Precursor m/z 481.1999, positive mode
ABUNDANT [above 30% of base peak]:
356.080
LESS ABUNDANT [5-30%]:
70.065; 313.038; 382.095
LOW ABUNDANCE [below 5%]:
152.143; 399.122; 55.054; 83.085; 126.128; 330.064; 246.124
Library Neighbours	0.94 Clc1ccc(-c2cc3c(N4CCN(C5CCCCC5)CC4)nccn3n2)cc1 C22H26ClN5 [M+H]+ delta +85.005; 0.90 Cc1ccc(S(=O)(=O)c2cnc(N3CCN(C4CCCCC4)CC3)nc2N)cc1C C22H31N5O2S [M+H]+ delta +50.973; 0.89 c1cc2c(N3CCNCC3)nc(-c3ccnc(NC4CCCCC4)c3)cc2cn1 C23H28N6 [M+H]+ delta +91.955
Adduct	[M+H]+
Formula	C26H29ClN4O3
Fragments	399.122 C20H20ClN4O3+; 382.095 C20H17ClN3O3+; 356.080 C18H15ClN3O3+; 313.038 C16H10ClN2O3+; 152.143 C10H18N+; 83.085 C6H11+; 70.065 C4H8N+; 55.054 C4H7+
Rdbe	14
Smiles	COC(=O)c1ccc2c(=O)n(-c3ccc(Cl)cc3)c(N3CCN(C4CCCCC4)CC3)nc2c1
Instrument	Orbitrap ID-X
Collision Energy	NCE 45
